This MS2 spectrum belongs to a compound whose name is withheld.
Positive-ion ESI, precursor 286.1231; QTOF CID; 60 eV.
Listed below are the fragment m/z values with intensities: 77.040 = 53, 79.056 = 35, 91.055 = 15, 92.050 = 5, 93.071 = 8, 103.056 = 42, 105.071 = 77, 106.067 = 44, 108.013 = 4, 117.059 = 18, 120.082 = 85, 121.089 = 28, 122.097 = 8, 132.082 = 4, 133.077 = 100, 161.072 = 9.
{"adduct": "[M+H]+", "formula": "C12H19N3O3S", "smiles": "Cc1cccc(C)c1NC(=O)CNS(=O)(=O)N(C)C", "name": "N-(2,6-dimethylphenyl)-2-[(dimethylsulfamoyl)amino]acetamide"}
